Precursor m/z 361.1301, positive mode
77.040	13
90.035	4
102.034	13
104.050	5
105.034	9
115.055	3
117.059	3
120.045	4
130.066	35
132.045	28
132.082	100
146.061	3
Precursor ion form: [M+H-NH3]+
Formula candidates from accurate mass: C20H19N5O3 (+1.5 ppm), C17H23ClF3N3O (+3.2 ppm), C12H23F4N5O2S (-3.9 ppm), C17H29Cl2N3S (+9.1 ppm); 94 CHNOPSFCl formulas within 10 ppm
Predicted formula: C20H19N5O3
Can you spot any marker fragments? 77.040 = phenyl
Give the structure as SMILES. NC(=O)C1Cc2ccccc2CN1C(=O)CCn1nnc2ccccc2c1=O
MS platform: Bruker timsTOF Pro 2
CE: 60 eV
CCS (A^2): 188.9
